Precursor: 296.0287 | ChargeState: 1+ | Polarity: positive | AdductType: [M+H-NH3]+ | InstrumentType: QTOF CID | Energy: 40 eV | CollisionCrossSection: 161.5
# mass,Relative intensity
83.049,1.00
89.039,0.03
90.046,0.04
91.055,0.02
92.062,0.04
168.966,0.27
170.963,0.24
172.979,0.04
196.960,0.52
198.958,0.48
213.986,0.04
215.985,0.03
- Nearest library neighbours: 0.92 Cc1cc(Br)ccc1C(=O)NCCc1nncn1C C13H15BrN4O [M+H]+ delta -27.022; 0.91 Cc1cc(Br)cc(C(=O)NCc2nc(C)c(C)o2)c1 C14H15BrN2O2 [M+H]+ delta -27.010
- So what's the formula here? C13H17BrN2O2
- Enter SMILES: CC(C)(CC(N)=O)NC(=O)c1cc(C)cc(Br)c1
